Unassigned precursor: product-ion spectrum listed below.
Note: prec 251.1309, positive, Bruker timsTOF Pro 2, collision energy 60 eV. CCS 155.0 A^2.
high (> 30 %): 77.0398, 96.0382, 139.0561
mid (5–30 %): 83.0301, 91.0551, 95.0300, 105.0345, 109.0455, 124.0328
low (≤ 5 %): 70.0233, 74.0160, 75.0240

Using [M+H]+, the arithmetic 251.1309 - 1.0073 gives 250.1236 Da for M.
There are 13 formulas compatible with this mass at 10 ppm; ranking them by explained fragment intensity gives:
C9H16F2N4O2 -2.0 ppm, 100%
C12H15FN4O +2.5 ppm, 100%
C10H20FN2O2P -4.1 ppm, 73%
Tied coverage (C12H15FN4O / C9H16F2N4O2). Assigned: C12H15FN4O | +2.5 ppm | RDBE 7
Fragment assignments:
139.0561 C8H8FO+, loss of C4H8N4
109.0455 C7H6F+, loss of C5H10N4O; fluorobenzyl
105.0345 C7H5O+, loss of C5H11FN4
96.0382 C6H5F+, loss of C6H11N4O
95.0300 C6H4F+, loss of C6H12N4O
83.0301 C5H4F+, loss of C7H12N4O
Annotation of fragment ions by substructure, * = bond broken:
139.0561 *Cc1ccc(OC)c(F)c1
109.0455 *Cc1ccc(*)c(F)c1
105.0345 *c1ccc(OC)c(*)c1
96.0382 *c1ccc(*)c(F)c1
The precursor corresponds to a C12H15FN4O species with structure N(Cc1ccc(OC)c(F)c1)c1nc(C)nn1C.
